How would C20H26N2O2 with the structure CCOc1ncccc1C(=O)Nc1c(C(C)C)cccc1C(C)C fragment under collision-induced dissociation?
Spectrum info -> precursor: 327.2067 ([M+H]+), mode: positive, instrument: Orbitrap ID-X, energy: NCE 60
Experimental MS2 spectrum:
strong (>30%): 122.0233 [C6H4NO2+] 150.0547 [C8H8NO2+]
medium (5-30%): 96.0440 [C5H6NO+] 112.0390 122.0597 [C7H8NO+] 124.0390 [C6H6NO2+] 144.0806 [C10H10N+] 197.0707
weak (<5%): 80.0491 [C5H6N+] 186.1277 [C13H16N+]
